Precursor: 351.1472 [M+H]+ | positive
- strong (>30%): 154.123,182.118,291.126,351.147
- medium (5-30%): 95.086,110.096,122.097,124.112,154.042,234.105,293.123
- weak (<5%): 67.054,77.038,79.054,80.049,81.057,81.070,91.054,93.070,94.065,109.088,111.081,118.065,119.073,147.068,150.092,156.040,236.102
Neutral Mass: 350.1397
Candidate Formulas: C18H23ClN2O3 (+0.6 ppm), C12H23F4N2O3P (+4.8 ppm), C11H25F2N2O6P (-5.4 ppm), C11H19F5N4O3 (+6.3 ppm), C12H21F2N6O2P (-9.3 ppm); 72 CHNOPSFCl formulas within 10 ppm
Formula: C18H23ClN2O3
Fragments: 291.126 C16H20ClN2O+; 182.118 C10H16NO2+; 154.123 C9H16NO+; 124.112 C8H14N+; 122.097 C8H12N+
Rdbe: 8
Groups: ester, amide, methoxy, tertiary amine, benzene ring, pyrrolidine, aryl chloride
Smiles: COC(=O)C1C2CCCC2CN1CC(=O)Nc1ccc(Cl)cc1C
Instrument: Bruker timsTOF Pro 2
Collision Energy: stepped 20/40/60 eV
Ccs: 185.5
